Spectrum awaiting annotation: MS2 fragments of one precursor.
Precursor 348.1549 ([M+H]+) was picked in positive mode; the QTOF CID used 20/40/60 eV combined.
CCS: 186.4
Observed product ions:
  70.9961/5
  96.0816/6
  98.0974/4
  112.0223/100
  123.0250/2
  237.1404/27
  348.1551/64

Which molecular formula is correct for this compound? C18H22FN3OS
Enter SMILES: Cc1ncc(CN2CCC(NC(=O)c3ccccc3F)C(C)C2)s1
